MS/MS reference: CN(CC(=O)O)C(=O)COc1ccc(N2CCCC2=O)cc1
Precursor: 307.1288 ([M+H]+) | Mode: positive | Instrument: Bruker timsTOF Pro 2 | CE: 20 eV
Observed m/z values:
**Big peaks (over 30%)** 102.0554 [C4H8NO2+], 176.0713 [C10H10NO2+], 178.0865 [C10H12NO2+], 190.0869 [C11H12NO2+], 218.0817 [C12H12NO3+], 261.1241 [C14H17N2O3+], 289.1188 [C15H17N2O4+], 307.1292 [C15H19N2O5+]
**Mid-size peaks (5 to 30%)** 90.0551 [C3H8NO2+], 162.0921 [C10H12NO+], 236.0921 [C12H14NO4+], 279.1341 [C14H19N2O4+]
**Small peaks (up to 5%)** 74.0603 [C3H8NO+], 233.1288 [C13H17N2O2+]
CCS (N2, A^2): 160.8
